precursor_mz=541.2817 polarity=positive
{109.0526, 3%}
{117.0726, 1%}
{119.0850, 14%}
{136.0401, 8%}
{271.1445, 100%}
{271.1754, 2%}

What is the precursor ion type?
[2M+H]+
Molecular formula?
C16H18N2O2
Note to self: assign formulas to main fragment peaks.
271.1445 C16H19N2O2+; 136.0401 C7H6NO2+; 119.0850 C9H11+
Any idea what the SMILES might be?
C(=O)(NCCc1ccccc1C)c1ccn(C)c(=O)c1
Which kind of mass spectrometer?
Bruker timsTOF Pro 2
Collision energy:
20/40/60 eV combined
CCS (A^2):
227.1
